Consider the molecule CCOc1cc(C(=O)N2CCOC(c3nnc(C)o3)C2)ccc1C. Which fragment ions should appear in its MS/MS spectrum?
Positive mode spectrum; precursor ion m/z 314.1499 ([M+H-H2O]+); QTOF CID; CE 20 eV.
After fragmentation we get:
{(95.061, 30); (117.070, 12); (123.056, 2); (135.044, 26); (140.082, 84); (145.065, 79); (147.044, 45); (149.060, 9); (152.082, 3); (175.076, 96); (192.104, 17); (204.102, 9); (214.086, 26); (232.097, 3); (296.140, 13); (314.150, 100)}
CCS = 174.3
